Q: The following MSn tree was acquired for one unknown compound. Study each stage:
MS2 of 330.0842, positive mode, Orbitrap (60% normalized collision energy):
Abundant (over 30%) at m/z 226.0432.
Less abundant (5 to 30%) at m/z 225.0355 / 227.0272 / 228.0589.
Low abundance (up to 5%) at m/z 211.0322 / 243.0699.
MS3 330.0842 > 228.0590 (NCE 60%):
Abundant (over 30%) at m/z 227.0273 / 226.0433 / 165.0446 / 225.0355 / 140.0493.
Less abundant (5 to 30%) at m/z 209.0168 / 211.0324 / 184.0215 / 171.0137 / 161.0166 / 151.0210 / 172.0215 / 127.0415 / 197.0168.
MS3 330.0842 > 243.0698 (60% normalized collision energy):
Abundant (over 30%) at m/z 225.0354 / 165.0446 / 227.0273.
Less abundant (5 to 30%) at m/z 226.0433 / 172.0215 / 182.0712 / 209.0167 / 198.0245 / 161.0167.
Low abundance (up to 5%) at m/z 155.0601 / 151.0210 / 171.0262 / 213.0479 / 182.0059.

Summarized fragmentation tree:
C15H16N5S2+ -(C3H6N2S)-> C12H10N3S+
C15H16N5S2+ -(C3H5NS)-> C12H11N4S+
{"adduct": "[M+H]+", "formula": "C15H15N5S2", "smiles": "CCNC(=S)NNc1ncnc2scc(-c3ccccc3)c12"}
